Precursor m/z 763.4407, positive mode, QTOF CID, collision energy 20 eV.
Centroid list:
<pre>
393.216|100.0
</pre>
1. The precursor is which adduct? [2M+Na]+
2. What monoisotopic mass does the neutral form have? 370.2256
3. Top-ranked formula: C22H30N2O3
4. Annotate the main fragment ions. 393.216 C22H30N2NaO3+
